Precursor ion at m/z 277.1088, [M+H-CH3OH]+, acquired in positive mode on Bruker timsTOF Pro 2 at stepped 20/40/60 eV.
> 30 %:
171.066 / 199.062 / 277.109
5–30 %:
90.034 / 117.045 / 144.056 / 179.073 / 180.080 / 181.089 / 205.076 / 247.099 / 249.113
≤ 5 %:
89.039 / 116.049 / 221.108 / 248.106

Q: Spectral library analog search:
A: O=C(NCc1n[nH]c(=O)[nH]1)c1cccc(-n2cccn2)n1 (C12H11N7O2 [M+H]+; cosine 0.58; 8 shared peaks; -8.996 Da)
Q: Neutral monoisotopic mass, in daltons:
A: 308.1273
Q: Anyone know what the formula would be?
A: C17H16N4O2
Q: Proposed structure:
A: COC(C(=O)Nc1cccc(-c2nnc[nH]2)c1)c1ccccc1
